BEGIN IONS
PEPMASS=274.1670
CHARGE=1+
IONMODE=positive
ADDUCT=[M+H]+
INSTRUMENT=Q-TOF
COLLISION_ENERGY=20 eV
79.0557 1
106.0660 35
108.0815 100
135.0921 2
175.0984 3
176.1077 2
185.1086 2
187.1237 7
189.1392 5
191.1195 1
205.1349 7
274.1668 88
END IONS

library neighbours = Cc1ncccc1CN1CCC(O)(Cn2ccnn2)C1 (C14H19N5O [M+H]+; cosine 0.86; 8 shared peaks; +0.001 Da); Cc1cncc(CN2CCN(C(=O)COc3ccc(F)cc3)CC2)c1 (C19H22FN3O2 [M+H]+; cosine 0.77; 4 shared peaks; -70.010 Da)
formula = C14H19N5O
fragments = 205.1349 C12H17N2O+, 189.1392 C12H17N2+, 187.1237 C12H15N2+, 108.0815 C7H10N+, 106.0660 C7H8N+
name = 1-[(5-methylpyridin-3-yl)methyl]-3-[(1H-1,2,3-triazol-1-yl)methyl]pyrrolidin-3-ol
smiles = Cc1cncc(CN2CCC(O)(Cn3ccnn3)C2)c1
